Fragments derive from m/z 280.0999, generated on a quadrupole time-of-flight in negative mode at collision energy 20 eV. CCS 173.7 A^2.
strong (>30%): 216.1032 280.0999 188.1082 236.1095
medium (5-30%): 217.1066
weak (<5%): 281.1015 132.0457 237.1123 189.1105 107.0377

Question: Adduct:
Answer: [M-H]-
Question: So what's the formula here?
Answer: C14H16FNO4
Question: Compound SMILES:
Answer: O=C(CC1CCCCO1)Nc1ccc(C(=O)O)cc1F
